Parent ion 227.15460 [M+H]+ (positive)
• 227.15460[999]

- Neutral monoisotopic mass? 226.1470
- Which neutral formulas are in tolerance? C15H18N2 (+1.4 ppm), C5H16F2N8 (+3.2 ppm), C12H19FN2O (-3.6 ppm)
- Predicted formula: C15H18N2
- MS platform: Orbitrap ID-X
- CE: NCE 20
